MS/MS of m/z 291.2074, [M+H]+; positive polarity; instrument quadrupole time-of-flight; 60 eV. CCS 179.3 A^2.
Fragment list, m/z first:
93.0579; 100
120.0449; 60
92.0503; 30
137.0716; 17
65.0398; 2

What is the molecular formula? C17H26N2O2
Deduced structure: CC1CC(C)(C)CC(CO)(NC(=O)Cc2cccnc2)C1
